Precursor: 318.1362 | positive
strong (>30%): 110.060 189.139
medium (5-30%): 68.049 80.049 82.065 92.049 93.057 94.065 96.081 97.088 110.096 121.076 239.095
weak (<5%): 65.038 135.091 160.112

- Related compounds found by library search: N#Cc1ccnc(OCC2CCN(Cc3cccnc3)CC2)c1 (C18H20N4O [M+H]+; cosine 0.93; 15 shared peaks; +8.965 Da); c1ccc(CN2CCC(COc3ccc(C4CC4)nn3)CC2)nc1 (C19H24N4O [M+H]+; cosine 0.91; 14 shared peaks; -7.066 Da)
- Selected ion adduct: [M+H]+
- Formula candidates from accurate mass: C8H24N5O4PS (+0.8 ppm), C17H20ClN3O (-1.8 ppm), C10H17ClFN9 (+3.1 ppm), C12H17F2N5O3 (-3.2 ppm), C14H20FNO6 (+4.6 ppm); 19 CHNOPSFCl formulas within 5 ppm
- Candidate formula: C17H20ClN3O
- MS2 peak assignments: 239.095 C12H16ClN2O+; 189.139 C12H17N2+; 110.060 C6H8NO+
- Compute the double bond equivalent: 9
- What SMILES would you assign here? Clc1cnccc1OCC1CCN(Cc2ccccn2)CC1
- MS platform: Orbitrap ID-X
- Energy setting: NCE 60%
